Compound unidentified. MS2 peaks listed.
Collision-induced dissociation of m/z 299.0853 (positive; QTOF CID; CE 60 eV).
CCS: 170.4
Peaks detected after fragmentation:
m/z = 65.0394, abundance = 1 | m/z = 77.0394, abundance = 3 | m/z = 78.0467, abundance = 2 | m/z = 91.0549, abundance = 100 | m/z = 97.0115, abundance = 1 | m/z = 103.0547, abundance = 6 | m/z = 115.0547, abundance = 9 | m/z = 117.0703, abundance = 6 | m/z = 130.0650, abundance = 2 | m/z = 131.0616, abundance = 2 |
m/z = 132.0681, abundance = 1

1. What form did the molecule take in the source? [M+H]+
2. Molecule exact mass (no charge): 298.0776
3. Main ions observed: 91.0549 C7H7+
4. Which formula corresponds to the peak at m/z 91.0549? C7H7+
5. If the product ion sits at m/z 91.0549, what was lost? C9H8N2O2S
6. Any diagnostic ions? 91.0549 = benzyl/tropylium, 77.0394 = phenyl
7. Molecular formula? C16H14N2O2S
8. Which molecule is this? 2-{[(5-benzyl-1,3,4-oxadiazol-2-yl)methyl]sulfanyl}phenol
9. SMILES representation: Oc1ccccc1SCc1nnc(Cc2ccccc2)o1
